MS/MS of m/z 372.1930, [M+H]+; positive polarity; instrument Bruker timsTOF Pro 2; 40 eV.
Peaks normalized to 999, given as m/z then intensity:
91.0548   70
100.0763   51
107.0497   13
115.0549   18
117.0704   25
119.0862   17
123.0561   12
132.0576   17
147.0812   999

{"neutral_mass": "371.1845", "precursor_ion": "C20H26N3O4+", "fragments": "147.0812 C10H11O+, 100.0763 C5H10NO+, 91.0548 C7H7+", "diagnostic_ions": "91.0548 = benzyl/tropylium", "formula": "C20H25N3O4", "rdbe": "10", "groups": "amide, methoxy, benzene ring", "smiles": "CCc1noc(C2(NC(=O)C3CCc4cccc(OC)c43)CCOCC2)n1"}
